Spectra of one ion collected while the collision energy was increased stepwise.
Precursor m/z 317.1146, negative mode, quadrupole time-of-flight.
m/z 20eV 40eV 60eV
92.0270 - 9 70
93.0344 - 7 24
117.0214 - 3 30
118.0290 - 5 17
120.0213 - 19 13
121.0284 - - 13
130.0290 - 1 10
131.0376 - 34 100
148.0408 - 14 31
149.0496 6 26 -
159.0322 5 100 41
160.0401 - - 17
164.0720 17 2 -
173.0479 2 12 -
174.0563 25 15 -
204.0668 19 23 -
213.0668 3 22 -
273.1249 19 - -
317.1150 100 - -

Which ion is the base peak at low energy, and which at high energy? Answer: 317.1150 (C16H17N2O5-) and 131.0376 (C8H5NO-), respectively.
1. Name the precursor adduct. [M-H]-
2. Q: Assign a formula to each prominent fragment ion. 273.1249 C15H17N2O3-, 213.0668 C12H9N2O2-, 174.0563 C10H8NO2-, 160.0401 C9H6NO2-, 159.0322 C9H5NO2-, 149.0496 C8H7NO2-, 148.0408 C8H6NO2-, 131.0376 C8H5NO-
3. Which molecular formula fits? C16H18N2O5
4. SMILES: COc1ccc(-c2cnc(CN3CCOCC3C(=O)O)o2)cc1
